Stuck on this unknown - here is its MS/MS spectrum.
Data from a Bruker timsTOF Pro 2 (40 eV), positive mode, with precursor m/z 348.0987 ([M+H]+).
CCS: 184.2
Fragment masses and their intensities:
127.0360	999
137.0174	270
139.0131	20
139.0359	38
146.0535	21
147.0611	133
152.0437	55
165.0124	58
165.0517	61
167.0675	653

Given [M+H]+, one obtains M = 348.0987 - 1.0073 = 347.0914 Da.
Of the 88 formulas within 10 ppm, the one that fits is C17H15F2N3OS (+3.0 ppm, RDBE 11).
What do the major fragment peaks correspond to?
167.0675 C10H9F2+, loss of C7H7N3OS
165.0517 C10H7F2+, loss of C7H9N3OS
165.0124 C7H5N2OS+, loss of C10H11F2N
152.0437 C9H6F2+, loss of C8H10N3OS
139.0359 C8H5F2+, loss of C9H11N3OS
127.0360 C7H5F2+, loss of C10H11N3OS
We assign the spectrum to N-[cyclopropyl(2,5-difluorophenyl)methyl]-2-{imidazo[2,1-b][1,3]thiazol-6-yl}acetamide, formula C17H15F2N3OS, SMILES O=C(Cc1cn2ccsc2n1)NC(c1cc(F)ccc1F)C1CC1.
